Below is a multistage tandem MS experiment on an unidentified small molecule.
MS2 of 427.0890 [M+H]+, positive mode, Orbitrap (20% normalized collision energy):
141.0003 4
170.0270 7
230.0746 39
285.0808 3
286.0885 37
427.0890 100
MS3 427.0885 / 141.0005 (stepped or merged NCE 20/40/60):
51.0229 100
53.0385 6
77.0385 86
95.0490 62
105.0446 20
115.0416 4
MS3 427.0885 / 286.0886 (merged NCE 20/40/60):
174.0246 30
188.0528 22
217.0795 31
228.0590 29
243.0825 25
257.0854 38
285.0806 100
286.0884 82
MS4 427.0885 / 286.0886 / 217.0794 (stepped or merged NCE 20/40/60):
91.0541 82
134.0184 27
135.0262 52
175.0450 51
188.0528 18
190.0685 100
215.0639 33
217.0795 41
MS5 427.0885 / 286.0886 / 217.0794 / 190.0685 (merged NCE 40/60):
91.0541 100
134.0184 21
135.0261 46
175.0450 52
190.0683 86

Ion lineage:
C20H19N4O3S2+, minus C14H14N4OS gives C6H5O2S+
Formula: C20H18N4O3S2
Name: N-({3-[3-(2-ETHYL-1,3-THIAZOL-4-YL)PHENYL]-1,2,4-OXADIAZOL-5-YL}METHYL)BENZENESULFONAMIDE
Smiles: CCc1nc(-c2cccc(-c3noc(CNS(=O)(=O)c4ccccc4)n3)c2)cs1
